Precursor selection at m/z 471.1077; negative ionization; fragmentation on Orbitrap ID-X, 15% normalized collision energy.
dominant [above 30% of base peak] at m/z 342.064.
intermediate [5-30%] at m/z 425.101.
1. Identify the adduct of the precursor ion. [M+HCOO]-
2. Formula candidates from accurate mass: C21H19ClN4O4 (0.0 ppm), C12H29ClFN4O3PS2 (+0.9 ppm), C12H12F6N10O (-1.1 ppm), C15H22F3N4O3PS (-1.7 ppm), C19H24ClFN4S2 (-4.7 ppm); 135 CHNOPSFCl formulas within 5 ppm
3. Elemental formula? C21H19ClN4O4
4. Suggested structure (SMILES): COc1cc2nccc(Oc3ccc(NC(=O)NC4CC4)c(Cl)c3)c2cc1C(N)=O
5. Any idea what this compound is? Lenvatinib
